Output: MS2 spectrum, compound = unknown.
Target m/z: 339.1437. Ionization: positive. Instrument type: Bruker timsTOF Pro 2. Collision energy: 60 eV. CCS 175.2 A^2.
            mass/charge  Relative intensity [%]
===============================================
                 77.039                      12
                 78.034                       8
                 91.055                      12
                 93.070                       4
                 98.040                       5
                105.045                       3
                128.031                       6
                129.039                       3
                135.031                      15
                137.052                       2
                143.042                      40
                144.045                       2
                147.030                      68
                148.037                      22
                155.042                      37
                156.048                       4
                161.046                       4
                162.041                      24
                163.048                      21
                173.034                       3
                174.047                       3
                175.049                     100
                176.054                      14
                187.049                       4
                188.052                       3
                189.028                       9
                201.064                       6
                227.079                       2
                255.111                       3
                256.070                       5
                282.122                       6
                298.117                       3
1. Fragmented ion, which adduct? [M+H]+
2. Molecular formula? C16H17F3N4O
3. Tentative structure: Cc1nnc(C23CCCC2CN(c2ccncc2C(F)(F)F)C3)o1
